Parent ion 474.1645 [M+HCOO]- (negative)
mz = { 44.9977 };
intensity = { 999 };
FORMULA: C23H22F3N3O2
SMILES: O=C(c1ccc(-n2ccc(C(F)(F)F)n2)cc1)N1CCC(C(O)c2ccccc2)CC1
INSTRUMENT: Orbitrap ID-X
COLLISION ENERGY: 60% (normalized)
